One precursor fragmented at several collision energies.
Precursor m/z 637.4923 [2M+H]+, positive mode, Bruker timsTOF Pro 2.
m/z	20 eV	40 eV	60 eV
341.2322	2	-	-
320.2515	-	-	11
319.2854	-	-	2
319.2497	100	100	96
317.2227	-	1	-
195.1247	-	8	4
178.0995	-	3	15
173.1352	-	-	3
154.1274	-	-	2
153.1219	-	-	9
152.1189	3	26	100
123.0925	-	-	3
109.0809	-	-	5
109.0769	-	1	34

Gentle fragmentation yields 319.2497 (C18H31N4O+) as the main ion, while stronger fragmentation makes 152.1189 (C8H14N3+) the main ion.
Top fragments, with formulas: 319.2497 C18H31N4O+; 152.1189 C8H14N3+; 109.0769 C6H9N2+. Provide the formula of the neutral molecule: C18H30N4O. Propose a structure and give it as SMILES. CCCC(NC(=O)N1CCCc2c(cnn2C)C1)C1CCCC1.
